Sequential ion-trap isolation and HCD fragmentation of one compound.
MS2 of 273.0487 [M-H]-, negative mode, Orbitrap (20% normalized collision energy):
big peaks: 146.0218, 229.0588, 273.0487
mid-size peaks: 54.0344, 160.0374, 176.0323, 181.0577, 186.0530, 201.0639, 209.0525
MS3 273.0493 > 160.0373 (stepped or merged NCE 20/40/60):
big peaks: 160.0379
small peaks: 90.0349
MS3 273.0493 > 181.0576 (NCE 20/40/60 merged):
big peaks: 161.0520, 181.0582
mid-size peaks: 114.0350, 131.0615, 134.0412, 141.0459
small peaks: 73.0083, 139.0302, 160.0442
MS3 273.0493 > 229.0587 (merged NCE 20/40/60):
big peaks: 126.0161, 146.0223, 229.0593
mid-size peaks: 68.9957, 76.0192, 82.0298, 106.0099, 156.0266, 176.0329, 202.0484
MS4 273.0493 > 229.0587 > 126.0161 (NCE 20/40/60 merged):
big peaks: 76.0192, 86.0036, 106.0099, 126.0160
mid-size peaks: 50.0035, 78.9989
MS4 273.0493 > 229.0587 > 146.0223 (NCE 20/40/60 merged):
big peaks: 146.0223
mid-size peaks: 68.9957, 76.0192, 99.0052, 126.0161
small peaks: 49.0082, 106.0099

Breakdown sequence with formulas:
C11H8F3N2O3- -(C2HFO3)-> C9H7F2N2-
C11H8F3N2O3- -(CO2)-> C10H8F3N2O- -(C4H6FNO)-> C6H2F2N-
C11H8F3N2O3- -(CO2)-> C10H8F3N2O- -(C4H5NO)-> C6H3F3N-
1. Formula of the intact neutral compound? C11H9F3N2O3
2. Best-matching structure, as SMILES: O=C(NC1(C(=O)O)CC1)c1ccc(C(F)(F)F)cn1
